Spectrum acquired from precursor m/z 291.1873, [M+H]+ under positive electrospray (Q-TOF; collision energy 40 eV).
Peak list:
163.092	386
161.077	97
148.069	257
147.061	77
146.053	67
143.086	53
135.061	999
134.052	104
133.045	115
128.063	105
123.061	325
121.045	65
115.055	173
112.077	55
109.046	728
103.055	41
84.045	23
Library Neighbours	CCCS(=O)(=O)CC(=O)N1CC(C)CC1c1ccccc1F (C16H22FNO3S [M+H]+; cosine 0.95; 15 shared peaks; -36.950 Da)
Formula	C17H23FN2O
Diagnostic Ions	109.046 = fluorobenzyl
Smiles	CC1(c2ccc(F)cc2)CC(NCCC2CCC(=O)N2)C1
Name	5-(2-{[3-(4-fluorophenyl)-3-methylcyclobutyl]amino}ethyl)pyrrolidin-2-one
